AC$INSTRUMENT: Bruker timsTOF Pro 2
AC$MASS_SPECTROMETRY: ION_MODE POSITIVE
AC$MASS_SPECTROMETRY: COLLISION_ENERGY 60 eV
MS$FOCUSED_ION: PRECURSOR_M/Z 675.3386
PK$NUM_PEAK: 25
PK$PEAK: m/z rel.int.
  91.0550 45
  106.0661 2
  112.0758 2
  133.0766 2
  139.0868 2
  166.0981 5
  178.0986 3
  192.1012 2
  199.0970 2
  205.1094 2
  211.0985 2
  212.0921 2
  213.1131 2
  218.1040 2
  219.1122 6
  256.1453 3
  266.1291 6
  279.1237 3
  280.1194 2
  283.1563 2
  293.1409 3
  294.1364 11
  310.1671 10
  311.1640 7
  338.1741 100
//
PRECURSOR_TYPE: [2M+H]+. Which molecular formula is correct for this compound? C17H19N7O. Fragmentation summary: 338.1741 C17H20N7O+, 311.1640 C16H19N6O+, 294.1364 C16H16N5O+, 91.0550 C7H7+. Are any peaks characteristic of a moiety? 91.0550 = benzyl/tropylium. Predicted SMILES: N(CC1CC(=O)N(C)C1)c1ncnc2c1nnn2Cc1ccccc1.
